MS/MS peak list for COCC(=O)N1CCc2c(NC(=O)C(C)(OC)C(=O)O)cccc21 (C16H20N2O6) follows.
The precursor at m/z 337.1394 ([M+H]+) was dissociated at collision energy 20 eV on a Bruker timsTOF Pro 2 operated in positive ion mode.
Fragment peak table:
(187.0874 2) [C11H11N2O+]
(201.1033 9) [C12H13N2O+]
(207.1138 7) [C11H15N2O2+]
(233.1297 5) [C13H17N2O2+]
(259.1086 3) [C14H15N2O3+]
(275.1397 2) [C15H19N2O3+]
(277.1190 11) [C14H17N2O4+]
(291.1346 3) [C15H19N2O4+]
(293.1504 100) [C15H21N2O4+]
(337.1407 25) [C16H21N2O6+]
